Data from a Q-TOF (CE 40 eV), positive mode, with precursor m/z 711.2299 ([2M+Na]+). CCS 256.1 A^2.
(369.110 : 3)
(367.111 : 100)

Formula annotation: C15H21FN2O4S.
